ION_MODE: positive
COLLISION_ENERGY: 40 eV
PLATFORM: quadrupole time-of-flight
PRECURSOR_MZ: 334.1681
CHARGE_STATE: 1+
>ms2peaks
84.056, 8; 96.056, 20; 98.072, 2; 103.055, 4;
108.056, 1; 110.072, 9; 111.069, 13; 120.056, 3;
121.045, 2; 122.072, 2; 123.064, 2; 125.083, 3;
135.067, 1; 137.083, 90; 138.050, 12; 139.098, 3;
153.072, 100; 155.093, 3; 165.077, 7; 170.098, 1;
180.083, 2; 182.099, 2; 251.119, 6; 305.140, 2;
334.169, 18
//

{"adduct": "[M+H]+", "formula": "C16H20FN5O2", "groups": "amide; methoxy; secondary amine; benzene ring; aryl fluoride", "smiles": "COc1ccc(CCNC(=O)C2Cn3c(C)nnc3CN2)cc1F"}
